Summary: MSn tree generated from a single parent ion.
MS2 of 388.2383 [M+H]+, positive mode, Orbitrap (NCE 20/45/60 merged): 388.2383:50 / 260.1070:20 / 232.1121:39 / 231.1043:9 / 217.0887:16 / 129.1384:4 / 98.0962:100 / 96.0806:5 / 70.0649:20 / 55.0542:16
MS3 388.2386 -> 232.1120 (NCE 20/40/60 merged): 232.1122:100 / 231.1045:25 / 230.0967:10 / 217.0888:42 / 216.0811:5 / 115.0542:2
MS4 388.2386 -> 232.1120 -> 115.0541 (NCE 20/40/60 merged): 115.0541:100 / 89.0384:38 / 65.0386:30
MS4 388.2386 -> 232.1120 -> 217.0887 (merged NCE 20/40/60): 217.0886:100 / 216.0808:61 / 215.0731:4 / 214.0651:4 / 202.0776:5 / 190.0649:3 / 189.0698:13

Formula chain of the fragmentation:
C25H30N3O+ -(C8H16N2O)-> C17H14N+ -(CH3)-> C16H11N+
Formula	C25H29N3O
Smiles	Cc1nc2ccccc2c(-c2ccccc2)c1CC(=O)N(C)C1CCN(C)CC1
